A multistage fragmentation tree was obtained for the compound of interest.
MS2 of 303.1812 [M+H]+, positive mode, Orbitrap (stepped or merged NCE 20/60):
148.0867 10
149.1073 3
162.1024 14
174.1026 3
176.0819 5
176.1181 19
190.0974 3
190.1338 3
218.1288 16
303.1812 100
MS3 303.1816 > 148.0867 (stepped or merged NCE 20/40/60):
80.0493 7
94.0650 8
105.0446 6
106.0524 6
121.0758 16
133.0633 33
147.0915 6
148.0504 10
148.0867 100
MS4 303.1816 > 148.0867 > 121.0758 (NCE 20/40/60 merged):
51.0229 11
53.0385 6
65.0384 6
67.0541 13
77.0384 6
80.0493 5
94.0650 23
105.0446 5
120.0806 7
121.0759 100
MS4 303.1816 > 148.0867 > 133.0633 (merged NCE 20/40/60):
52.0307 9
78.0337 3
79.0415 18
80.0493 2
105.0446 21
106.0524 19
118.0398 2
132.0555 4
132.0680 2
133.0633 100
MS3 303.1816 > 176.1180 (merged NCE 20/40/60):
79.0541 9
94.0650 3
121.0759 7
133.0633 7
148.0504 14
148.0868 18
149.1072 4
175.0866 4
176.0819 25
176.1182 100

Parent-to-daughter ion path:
C16H23N4O2+ -(C8H13NO2)-> C8H10N3+ -(CHN)-> C7H9N2+
C16H23N4O2+ -(C8H13NO2)-> C8H10N3+ -(CH3)-> C7H7N3+
C16H23N4O2+ -(C6H9NO2)-> C10H14N3+
formula: C16H22N4O2
smiles: O=C(NC1CC1)C1CN(c2ncnc3c2CCCC3)CCO1
name: N-cyclopropyl-4-(5,6,7,8-tetrahydroquinazolin-4-yl)morpholine-2-carboxamide
